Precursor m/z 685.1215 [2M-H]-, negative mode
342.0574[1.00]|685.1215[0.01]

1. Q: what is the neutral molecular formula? C15H18ClNO4S
2. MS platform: Bruker timsTOF Pro 2
3. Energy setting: 20 eV
4. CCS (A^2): 250.1
